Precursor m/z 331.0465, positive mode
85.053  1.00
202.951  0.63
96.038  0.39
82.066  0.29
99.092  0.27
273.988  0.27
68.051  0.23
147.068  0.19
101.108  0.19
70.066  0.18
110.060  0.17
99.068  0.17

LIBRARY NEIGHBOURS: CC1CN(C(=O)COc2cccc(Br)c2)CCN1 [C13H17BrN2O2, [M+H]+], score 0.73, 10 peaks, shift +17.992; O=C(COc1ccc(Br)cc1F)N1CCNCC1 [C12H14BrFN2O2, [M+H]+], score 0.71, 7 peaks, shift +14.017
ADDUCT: [M+H]+
FORMULA: C13H16BrFN2O2
PRECURSOR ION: C13H17BrFN2O2+
FRAGMENTS: 202.951 C7H5BrFO+; 99.092 C5H11N2+; 96.038 C6H5F+; 85.053 C4H7NO+; 82.066 C5H8N+
SMILES: CC1CN(C(=O)COc2ccc(Br)cc2F)CCN1
INSTRUMENT: Bruker timsTOF Pro 2
COLLISION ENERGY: 40 eV
CCS: 170.4
